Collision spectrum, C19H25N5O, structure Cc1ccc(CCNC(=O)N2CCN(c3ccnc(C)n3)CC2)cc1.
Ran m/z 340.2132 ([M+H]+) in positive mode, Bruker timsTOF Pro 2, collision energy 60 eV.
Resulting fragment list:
>30%: 136.0877, 179.1301, 95.0610, 109.0768
5-30%: 122.0720, 110.0720, 93.0452, 119.0865, 91.0550, 69.0451, 123.0799, 94.0530
